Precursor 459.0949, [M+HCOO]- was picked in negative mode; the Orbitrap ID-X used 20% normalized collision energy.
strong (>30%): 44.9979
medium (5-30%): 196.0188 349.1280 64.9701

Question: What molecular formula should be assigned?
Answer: C20H16F2N4O2S
Question: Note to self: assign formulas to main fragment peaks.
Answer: 196.0188 C7H6N3O2S-; 64.9701 HO2S-
Question: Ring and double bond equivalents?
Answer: 14
Question: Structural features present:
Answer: aniline nitrogen, sulfonamide, benzene ring, pyridine, aryl fluoride
Question: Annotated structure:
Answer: Cc1nnc2ccc(S(=O)(=O)N(Cc3ccccc3)c3cc(F)cc(F)c3)cn12
